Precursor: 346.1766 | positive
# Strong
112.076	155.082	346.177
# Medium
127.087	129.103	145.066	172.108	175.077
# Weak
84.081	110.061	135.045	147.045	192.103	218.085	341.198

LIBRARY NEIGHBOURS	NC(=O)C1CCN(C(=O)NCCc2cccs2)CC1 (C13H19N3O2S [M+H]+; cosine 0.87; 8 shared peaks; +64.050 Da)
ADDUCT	[M+H]+
CANDIDATE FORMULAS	C18H23N3O4 (+1.4 ppm), C17H28ClNO4 (-3.9 ppm), C17H26F2NO2P (+7.0 ppm), C11H28FN5O2S2 (+7.2 ppm), C18H24ClN5 (-7.8 ppm); 48 CHNOPSFCl formulas within 10 ppm
FORMULA	C18H23N3O4
GROUPS	amide, urea, benzene ring, piperidine
SMILES	NC(=O)C1CCN(C(=O)NCC2(c3ccc4c(c3)OCO4)CC2)CC1
INSTRUMENT	Bruker timsTOF Pro 2
COLLISION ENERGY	20 eV
CCS	176.6
